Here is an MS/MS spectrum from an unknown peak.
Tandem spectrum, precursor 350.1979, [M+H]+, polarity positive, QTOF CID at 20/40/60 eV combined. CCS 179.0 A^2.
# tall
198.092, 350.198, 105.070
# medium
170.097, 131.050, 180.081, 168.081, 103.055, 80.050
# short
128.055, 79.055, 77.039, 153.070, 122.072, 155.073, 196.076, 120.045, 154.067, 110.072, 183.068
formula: C20H23N5O
rdbe: 12
groups: amide, benzene ring
smiles: CN(Cc1nnc2n1CCC2)C(=O)c1cccn1CCc1ccccc1
name: N-methyl-1-(2-phenylethyl)-N-({5H,6H,7H-pyrrolo[2,1-c][1,2,4]triazol-3-yl}methyl)-1H-pyrrole-2-carboxamide
